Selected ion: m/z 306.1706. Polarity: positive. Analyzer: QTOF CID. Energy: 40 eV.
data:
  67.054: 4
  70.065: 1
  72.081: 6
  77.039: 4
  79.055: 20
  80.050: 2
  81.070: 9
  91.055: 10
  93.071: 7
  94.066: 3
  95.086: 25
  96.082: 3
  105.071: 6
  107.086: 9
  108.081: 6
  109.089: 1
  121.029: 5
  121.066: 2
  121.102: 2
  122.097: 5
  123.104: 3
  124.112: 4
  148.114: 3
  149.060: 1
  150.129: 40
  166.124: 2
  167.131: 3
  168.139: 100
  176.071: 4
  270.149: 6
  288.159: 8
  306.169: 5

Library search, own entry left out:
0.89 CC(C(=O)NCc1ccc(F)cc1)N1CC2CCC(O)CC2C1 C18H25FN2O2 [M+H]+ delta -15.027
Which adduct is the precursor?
[M+H]+
Which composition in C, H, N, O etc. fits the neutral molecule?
C17H23NO4
Note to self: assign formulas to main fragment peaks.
168.139 C10H18NO+, 150.129 C10H16N+, 95.086 C7H11+, 91.055 C7H7+, 79.055 C6H7+
2D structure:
O=C(O)c1ccccc1OCCN1CC2CCC(O)CC2C1
